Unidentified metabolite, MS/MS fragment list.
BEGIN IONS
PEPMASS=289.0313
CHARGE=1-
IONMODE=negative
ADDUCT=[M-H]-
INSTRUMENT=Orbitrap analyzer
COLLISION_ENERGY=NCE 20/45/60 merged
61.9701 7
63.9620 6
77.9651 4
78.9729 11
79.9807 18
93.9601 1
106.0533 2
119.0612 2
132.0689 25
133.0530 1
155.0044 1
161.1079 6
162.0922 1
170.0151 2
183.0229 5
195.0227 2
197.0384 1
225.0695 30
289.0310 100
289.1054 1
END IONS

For [M-H]- the neutral molecule weighs 289.0313 + 1.0073 = 290.0386.
Note: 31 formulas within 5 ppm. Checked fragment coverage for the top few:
C7H12F2N2O6S +0.6 ppm, 41%
C10H14N2O4S2 -3.2 ppm, 100%
C8H8F2N6O2S -4.0 ppm, 94%
C10H11FN2O5S +4.5 ppm, 70%
Of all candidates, C10H14N2O4S2 explains the product ions best (-3.2 ppm, RDBE 5).
Interpretation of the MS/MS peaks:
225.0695 C10H13N2O2S-, loss of sulfur dioxide (O2S)
183.0229 C7H7N2O2S-, loss of C3H6O2S
79.9807 H2NO2S-, loss of C10H11NO2S
78.9729 HNO2S-, loss of C10H12NO2S
77.9651 NO2S-, loss of C10H13NO2S
63.9620 O2S-, loss of C10H13N2O2S
61.9701 NOS-, loss of C10H13NO3S
Based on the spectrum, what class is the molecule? Sulfanilides
Hit: sultiame, C10H14N2O4S2, NS(=O)(=O)c1ccc(N2CCCCS2(=O)=O)cc1
